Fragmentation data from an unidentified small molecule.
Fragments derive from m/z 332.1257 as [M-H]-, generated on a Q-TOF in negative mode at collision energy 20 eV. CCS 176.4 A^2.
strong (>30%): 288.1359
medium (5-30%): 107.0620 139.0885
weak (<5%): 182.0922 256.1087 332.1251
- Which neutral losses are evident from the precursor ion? CO2 (carbon dioxide) to 288.1359
- What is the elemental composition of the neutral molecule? C16H19N3O5
- Suggested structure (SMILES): COCCn1ncc(C(=O)N2CCc3occc3C2C(=O)O)c1C
